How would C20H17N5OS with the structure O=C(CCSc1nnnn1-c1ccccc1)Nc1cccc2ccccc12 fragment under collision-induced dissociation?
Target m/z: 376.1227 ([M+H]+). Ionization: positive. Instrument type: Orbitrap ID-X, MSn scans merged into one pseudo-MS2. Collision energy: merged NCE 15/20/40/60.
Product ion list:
strong (>30%): 144.081 198.091
medium (5-30%): 55.018 143.073 151.032 155.060 230.063 233.049
